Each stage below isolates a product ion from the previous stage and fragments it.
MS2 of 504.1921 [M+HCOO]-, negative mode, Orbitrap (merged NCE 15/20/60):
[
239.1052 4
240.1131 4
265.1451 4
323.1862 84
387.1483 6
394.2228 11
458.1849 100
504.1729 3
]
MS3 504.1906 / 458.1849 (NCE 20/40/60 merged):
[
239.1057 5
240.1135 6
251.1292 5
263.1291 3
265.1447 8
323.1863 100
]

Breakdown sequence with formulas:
C23H30N5O6S-, minus CH2O2 gives C22H28N5O4S-
formula: C22H29N5O4S
smiles: C1c2c(N3CCOCC3C)nc(-c3ccc(NC(=O)NCC)cc3)nc2C(C)(C)S1(=O)=O
